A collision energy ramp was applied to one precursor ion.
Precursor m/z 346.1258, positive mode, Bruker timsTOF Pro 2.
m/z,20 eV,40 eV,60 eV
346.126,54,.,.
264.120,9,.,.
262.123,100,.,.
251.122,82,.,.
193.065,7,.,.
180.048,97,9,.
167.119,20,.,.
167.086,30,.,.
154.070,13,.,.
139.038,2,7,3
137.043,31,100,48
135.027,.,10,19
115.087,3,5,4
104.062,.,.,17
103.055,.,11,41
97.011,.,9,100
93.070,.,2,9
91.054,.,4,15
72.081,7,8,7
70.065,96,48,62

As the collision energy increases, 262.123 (C10H20N3O3S+) gives way to 97.011 (C5H5S+) as the dominant ion.
adduct	[M+H]+
fragments	262.123 C10H20N3O3S+; 251.122 C13H19N2OS+; 180.048 C9H10NOS+; 167.119 C9H15N2O+; 154.070 C8H12NS+; 137.043 C8H9S+; 135.027 C8H7S+; 97.011 C5H5S+
formula	C14H23N3O3S2
smiles	O=S(C)(=O)NC(C)(C)CNC(=O)N1CCCC1c1cccs1
